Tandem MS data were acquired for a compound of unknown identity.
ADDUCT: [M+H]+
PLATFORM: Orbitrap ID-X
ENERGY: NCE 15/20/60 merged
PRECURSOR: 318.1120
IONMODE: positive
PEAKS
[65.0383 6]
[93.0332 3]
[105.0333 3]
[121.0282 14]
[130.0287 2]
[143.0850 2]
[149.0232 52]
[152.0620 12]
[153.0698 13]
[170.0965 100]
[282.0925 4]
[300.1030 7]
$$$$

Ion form [M+H]+; neutral M computed as 318.1120 - 1.0073 = 317.1047.
Formula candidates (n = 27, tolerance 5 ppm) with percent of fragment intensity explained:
C10H13F2N7O3 -0.2 ppm, 95%
C20H15NO3 -1.5 ppm, 98%
C11H17FN5O3P -1.8 ppm, 100%
Rather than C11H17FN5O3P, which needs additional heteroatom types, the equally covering C20H15NO3 is selected (-1.5 ppm, RDBE 14).
Assign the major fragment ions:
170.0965 C12H12N+, loss of C8H4O3
153.0698 C12H9+, loss of C8H7NO3
152.0620 C12H8+, loss of C8H8NO3
149.0232 C8H5O3+, loss of C12H11N
121.0282 C7H5O2+, loss of C13H11NO
Likely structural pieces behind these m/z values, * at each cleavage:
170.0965 *Nc1ccc(-c2ccccc2)cc1
153.0698 *c1ccc(-c2ccccc2)cc1
152.0620 *c1ccc(-c2ccccc2)cc1
149.0232 *C(=O)c1ccccc1C(=O)O
State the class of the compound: Anilides
Top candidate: Kartogenin, C20H15NO3, SMILES c1ccccc1-c1ccc(NC(=O)c2ccccc2C(=O)O)cc1
